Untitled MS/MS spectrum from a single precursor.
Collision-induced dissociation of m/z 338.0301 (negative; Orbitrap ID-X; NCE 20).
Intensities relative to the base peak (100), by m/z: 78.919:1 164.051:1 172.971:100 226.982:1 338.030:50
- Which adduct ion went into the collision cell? [M-H]-
- Exact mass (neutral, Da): 339.0383
- Can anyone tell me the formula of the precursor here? C14H14BrFN3O-
- Which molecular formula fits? C14H15BrFN3O
- RDBE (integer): 8
- Which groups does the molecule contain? amide; benzene ring; pyrazole; aryl fluoride; aryl bromide
- What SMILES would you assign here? Cc1nn(CCC(=O)Nc2ccc(F)cc2)c(C)c1Br
